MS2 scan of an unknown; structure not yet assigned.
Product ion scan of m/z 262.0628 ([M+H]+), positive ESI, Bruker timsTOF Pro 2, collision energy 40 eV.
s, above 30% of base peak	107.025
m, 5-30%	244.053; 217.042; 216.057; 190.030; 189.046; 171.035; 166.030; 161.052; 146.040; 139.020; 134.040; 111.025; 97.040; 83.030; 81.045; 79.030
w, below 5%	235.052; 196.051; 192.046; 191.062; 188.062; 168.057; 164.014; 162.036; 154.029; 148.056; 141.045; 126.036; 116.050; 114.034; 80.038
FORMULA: C12H8FN3O3
GROUPS: carboxylic acid, amide, benzene ring, pyrimidine, aryl fluoride
SMILES: c1cc(NC(=O)c2cncnc2)cc(C(=O)O)c1F
